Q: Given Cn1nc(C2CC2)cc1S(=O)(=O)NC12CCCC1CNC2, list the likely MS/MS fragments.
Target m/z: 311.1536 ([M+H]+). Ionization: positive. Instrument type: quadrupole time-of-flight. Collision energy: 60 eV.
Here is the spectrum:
[110.097 = 56 C7H12N+; 93.070 = 34 C7H9+; 91.055 = 47 C7H7+; 82.066 = 15 C5H8N+; 81.071 = 100 C6H9+; 80.050 = 10 C5H6N+; 79.055 = 52 C6H7+; 77.039 = 66 C6H5+]
CCS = 176.4
